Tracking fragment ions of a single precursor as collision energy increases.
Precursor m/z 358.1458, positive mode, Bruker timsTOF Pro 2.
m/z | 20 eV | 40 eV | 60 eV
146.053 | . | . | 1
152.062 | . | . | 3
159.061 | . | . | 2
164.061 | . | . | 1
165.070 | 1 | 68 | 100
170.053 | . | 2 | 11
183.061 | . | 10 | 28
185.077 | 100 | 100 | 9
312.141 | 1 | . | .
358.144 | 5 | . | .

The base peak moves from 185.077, C13H10F+, at the lowest energy to 165.070, C13H9+, at the highest.
Adduct: [M+H]+
Fragments: 185.077 C13H10F+, 183.061 C13H8F+, 165.070 C13H9+
Formula: C20H20FNO4
Smiles: CC1CC(C(=O)NC(c2ccccc2)c2cccc(F)c2)OC1C(=O)O
